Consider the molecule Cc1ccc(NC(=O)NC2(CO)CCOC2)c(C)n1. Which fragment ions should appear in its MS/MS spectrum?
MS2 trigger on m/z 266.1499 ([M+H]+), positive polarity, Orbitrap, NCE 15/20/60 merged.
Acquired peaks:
strong (>30%): 149.0712 [C8H9N2O+] 266.1503 [C13H20N3O3+]
medium (5-30%): 121.0766 [C7H9N2+] 123.0922 [C7H11N2+]
weak (<5%): 96.0812 80.0498 [C5H6N+]
